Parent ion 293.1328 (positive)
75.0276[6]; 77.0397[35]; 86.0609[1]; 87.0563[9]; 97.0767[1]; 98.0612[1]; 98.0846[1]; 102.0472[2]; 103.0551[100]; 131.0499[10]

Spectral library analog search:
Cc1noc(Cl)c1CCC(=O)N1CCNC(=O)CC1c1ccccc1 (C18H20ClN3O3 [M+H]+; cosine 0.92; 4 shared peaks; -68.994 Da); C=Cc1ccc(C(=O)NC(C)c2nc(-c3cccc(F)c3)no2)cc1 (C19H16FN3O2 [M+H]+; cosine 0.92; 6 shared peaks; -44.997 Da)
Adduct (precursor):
[M+H]+
Suggest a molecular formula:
C15H20N2O2S
Top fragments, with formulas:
131.0499 C9H7O+; 103.0551 C8H7+; 77.0397 C6H5+
Key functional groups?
amide, lactam, thioether, benzene ring
Compound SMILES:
CSC(C)C(=O)N1CCNC(=O)CC1c1ccccc1
Which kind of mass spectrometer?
Bruker timsTOF Pro 2
Collision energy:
60 eV
